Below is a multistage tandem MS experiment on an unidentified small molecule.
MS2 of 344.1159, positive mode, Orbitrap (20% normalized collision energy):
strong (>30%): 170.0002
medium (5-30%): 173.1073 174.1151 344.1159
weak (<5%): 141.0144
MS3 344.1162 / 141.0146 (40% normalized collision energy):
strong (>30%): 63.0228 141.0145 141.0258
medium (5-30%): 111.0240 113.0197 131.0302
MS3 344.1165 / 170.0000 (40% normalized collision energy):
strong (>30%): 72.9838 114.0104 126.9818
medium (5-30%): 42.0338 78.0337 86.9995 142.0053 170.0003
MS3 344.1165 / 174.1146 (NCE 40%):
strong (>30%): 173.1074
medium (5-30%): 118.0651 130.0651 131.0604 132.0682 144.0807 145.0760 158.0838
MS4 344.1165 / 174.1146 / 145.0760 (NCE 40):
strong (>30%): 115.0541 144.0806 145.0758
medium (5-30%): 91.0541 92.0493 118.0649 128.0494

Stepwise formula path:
C18H19ClN3O2+, minus C11H14N2 gives C7H5ClNO2+
C18H19ClN3O2+, minus C7H5ClNO2 gives C11H14N2+, minus C2H5 gives C9H9N2+
{"adduct": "[M+H]+", "formula": "C18H18ClN3O2", "smiles": "COc1ncc(C(=O)N2CCN(C3CC3)c3ccccc32)cc1Cl"}
